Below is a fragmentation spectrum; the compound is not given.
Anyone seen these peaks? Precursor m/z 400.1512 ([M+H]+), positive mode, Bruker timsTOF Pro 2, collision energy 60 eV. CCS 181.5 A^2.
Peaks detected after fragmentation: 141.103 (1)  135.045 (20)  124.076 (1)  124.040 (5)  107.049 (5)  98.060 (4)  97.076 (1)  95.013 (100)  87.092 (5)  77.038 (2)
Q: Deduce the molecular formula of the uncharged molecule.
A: C20H21N3O6
Q: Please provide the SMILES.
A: O=C(NCC(=O)N1CCN(C(=O)C2COc3ccccc3O2)CC1)c1ccco1
Q: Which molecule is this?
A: N-{2-[4-(2,3-dihydro-1,4-benzodioxine-2-carbonyl)piperazin-1-yl]-2-oxoethyl}furan-2-carboxamide
